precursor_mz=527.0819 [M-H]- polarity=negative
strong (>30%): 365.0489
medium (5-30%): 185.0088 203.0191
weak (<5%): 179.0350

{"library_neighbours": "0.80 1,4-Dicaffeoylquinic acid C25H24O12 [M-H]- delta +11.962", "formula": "C25H20O13", "fragments": "365.0489 C16H13O10-; 203.0191 C7H7O7-; 185.0088 C7H5O6-; 179.0350 C9H7O4-", "diagnostic_ions": "179.0350 = caffeate", "class": "Tetracarboxylic acids and derivatives", "np_class": "Shikimates and Phenylpropanoids / Phenylpropanoids (C6-C3)", "smiles": "O=C(C=Cc1ccc(O)c(O)c1)OC1C=C(C(=O)O)OC(C(=O)O)C1OC(=O)C=Cc1ccc(O)c(O)c1", "name": "(2S,3R,4R)-3,4-bis[[(E)-3-(3,4-dihydroxyphenyl)prop-2-enoyl]oxy]-3,4-dihydro-2H-pyran-2,6-dicarboxylic acid", "instrument": "Orbitrap ID-X", "collision_energy": "NCE 15"}
